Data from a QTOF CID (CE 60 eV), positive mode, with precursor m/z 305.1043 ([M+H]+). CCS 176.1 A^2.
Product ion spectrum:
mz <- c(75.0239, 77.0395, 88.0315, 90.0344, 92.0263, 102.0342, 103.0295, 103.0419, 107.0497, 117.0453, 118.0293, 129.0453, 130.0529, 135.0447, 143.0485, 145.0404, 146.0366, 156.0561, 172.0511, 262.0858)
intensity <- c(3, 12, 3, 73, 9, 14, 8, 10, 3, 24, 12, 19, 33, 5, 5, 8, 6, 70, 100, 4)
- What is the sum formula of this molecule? C17H12N4O2
- Connectivity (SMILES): COc1ccc(-c2nc(-c3ccc4nccnc4c3)no2)cc1
